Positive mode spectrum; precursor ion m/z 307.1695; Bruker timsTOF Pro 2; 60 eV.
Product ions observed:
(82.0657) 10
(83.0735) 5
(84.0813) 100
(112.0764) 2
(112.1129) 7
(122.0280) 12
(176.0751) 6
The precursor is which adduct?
[M+H]+
Calc. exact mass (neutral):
306.1613
Precursor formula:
C13H27N2O4S+
Note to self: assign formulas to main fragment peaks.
122.0280 C3H8NO2S+, 84.0813 C5H10N+, 82.0657 C5H8N+
Interpret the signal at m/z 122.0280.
C3H8NO2S+
What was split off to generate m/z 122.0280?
C10H19NO2
Any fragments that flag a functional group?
84.0813 = tetrahydropyridinium (piperidine type)
Molecular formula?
C13H26N2O4S
Double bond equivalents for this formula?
2
What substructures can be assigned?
amide, alcohol, sulfonamide, piperidine
Proposed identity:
1-(ethanesulfonyl)-N-(4-hydroxy-2-methylbutan-2-yl)piperidine-3-carboxamide
What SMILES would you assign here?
CCS(=O)(=O)N1CCCC(C(=O)NC(C)(C)CCO)C1
